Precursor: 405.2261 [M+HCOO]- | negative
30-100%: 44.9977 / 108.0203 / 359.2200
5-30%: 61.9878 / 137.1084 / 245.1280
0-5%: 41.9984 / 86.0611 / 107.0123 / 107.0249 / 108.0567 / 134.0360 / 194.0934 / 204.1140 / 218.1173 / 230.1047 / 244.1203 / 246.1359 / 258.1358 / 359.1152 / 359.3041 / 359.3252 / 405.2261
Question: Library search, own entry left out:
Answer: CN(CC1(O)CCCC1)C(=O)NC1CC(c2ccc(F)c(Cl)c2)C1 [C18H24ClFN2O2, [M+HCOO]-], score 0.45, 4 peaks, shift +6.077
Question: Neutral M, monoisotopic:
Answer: 360.2274
Question: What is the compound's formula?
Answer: C18H28N6O2
Question: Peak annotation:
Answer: 359.2200 C18H27N6O2-; 137.1084 C8H13N2-; 134.0360 C6H4N3O-; 108.0203 C4H2N3O-; 86.0611 C4H8NO-
Question: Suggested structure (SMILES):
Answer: Cn1cc(C(=O)Nc2cnn(CCN3CCOCC3)c2)c(C(C)(C)C)n1
Question: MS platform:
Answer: Orbitrap ID-X, MSn scans merged into one pseudo-MS2
Question: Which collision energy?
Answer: stepped or merged NCE 15/20/40/60
